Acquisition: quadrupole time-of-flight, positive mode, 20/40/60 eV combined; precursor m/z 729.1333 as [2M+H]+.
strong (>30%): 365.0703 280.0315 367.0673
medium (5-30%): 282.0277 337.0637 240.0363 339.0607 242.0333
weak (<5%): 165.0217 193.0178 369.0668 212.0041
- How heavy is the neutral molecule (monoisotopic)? 364.0622
- Chemical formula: C13H13ClN8OS
- Please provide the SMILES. CCn1c(SCC(=O)Nc2nnn[nH]2)nnc1-c1cccc(Cl)c1
